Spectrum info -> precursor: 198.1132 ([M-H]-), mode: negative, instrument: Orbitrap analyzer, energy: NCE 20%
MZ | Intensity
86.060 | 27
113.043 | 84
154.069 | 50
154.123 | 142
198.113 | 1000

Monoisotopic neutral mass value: 199.1208
Formula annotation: C10H17NO3
Best-matching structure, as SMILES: CC(C)C(=O)N1CCC(C(=O)O)CC1
